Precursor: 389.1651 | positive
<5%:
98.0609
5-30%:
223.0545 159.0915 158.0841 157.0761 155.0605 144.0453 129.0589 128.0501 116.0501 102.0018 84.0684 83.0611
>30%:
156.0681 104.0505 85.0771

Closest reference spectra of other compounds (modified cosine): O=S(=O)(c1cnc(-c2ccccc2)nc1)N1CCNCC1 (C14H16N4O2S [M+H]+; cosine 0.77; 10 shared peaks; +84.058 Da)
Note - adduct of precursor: [M+H]+
Which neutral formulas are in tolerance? C19H24N4O3S (+2.3 ppm), C18H26ClFN2O4 (+3.4 ppm), C13H25N8O2PS (+5.0 ppm); 112 CHNOPSFCl formulas within 10 ppm
Molecular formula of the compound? C19H24N4O3S
Give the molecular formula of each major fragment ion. 157.0761 C10H9N2+, 155.0605 C10H7N2+, 102.0018 C3H4NOS+, 98.0609 C5H8NO+, 85.0771 C4H9N2+, 84.0684 C4H8N2+, 83.0611 C4H7N2+
Structure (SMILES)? C(=O)(N1CCN(S(=O)(=O)c2cnc(-c3ccccc3)nc2)CC1)C(C)(C)C
Which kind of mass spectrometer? Bruker timsTOF Pro 2
Which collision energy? 60 eV
Collision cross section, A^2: 187.5
